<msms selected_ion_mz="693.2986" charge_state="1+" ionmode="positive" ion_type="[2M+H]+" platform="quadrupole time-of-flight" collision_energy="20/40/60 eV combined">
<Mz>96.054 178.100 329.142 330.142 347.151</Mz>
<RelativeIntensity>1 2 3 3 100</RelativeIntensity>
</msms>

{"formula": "C17H19FN4O3", "rdbe": "10", "smiles": "COc1cccc(C(=O)NC2CCOCC2Nc2ccncn2)c1F"}
